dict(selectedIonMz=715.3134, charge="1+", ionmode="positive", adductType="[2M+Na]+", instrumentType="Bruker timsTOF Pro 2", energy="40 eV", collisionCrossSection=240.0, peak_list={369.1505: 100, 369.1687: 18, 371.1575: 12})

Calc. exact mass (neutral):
346.1617
Top-ranked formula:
C15H21F3N4O2
